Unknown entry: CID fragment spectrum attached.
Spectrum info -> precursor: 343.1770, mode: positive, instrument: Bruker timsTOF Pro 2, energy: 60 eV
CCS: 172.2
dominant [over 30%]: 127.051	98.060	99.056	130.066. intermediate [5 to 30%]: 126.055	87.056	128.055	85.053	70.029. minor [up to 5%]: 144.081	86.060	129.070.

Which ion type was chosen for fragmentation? [M+H]+. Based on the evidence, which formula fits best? C18H22N4O3. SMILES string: c1ccc2c(CC3COCCN3CC(=O)N3CCNC3=O)c[nH]c2c1.
